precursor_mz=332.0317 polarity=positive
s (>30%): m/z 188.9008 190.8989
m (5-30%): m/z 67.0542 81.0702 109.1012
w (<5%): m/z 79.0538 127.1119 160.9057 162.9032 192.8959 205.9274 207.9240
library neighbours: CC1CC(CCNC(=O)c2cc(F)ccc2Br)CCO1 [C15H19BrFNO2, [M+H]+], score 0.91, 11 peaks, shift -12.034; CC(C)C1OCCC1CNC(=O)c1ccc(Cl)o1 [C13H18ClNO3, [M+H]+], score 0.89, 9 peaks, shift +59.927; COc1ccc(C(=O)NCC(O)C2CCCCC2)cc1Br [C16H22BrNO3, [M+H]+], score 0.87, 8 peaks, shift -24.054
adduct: [M+H]+
formula: C13H18BrNO2S
fragments: 205.9274 C5H5BrNOS+, 188.9008 C5H2BrOS+, 109.1012 C8H13+, 81.0702 C6H9+, 67.0542 C5H7+
rdbe: 5
groups: amide; thiophene; aryl bromide
smiles: O=C(NCCCC1CCCCO1)c1cc(Br)cs1
instrument: Bruker timsTOF Pro 2
collision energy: 40 eV
ccs: 168.8
